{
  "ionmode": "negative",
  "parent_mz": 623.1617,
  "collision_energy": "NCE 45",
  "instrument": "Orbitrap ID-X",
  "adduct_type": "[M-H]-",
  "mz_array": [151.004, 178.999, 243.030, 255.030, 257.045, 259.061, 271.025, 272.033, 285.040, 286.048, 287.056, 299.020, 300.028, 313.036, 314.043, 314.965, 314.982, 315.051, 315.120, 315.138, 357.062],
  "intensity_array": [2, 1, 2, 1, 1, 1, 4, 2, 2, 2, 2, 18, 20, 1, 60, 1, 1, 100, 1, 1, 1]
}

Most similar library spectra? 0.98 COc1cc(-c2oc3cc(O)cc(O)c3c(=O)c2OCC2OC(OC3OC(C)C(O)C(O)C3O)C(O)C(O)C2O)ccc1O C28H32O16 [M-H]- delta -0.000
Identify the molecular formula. C28H32O16
Peak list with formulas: 315.051 C16H11O7-, 314.043 C16H10O7-, 300.028 C15H8O7-, 299.020 C15H7O7-, 271.025 C14H7O6-
Pathway, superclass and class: Shikimates and Phenylpropanoids; Flavonoids
Groups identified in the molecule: phenol, alcohol, methoxy, glycoside, benzene ring
Any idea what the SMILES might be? O1C(COC2OC(C)C(O)C(O)C2O)C(O)C(O)C(O)C1Oc1c(-c2ccc(O)c(OC)c2)oc2cc(O)cc(O)c2c1=O
Biological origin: Calendula officinalis, Ginkgo biloba and others
